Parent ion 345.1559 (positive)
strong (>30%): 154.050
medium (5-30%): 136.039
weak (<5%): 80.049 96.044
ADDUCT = [M+H]+
FORMULA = C17H20N4O4
FRAGMENTS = 136.039 C7H6NO2+
RDBE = 10
SMILES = COc1nccnc1OC1CCCN(C(=O)c2cccn(C)c2=O)C1
INSTRUMENT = Orbitrap ID-X
COLLISION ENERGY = NCE 60%
